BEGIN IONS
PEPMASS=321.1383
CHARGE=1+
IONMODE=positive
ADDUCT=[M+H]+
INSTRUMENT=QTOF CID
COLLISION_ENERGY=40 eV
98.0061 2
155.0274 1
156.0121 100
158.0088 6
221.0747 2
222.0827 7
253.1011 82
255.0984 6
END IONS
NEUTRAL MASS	320.1307
PRECURSOR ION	C15H21N4O2S+
FRAGMENTS	253.1011 C12H17N2O2S+; 222.0827 C11H14N2OS+; 156.0121 C6H6NO2S+
FORMULA	C15H20N4O2S
RDBE	8
GROUPS	amide; methoxy; piperidine; pyrazole; thiazole
SMILES	c1cnn(CC2CCCCN2C(=O)c2csc(COC)n2)c1
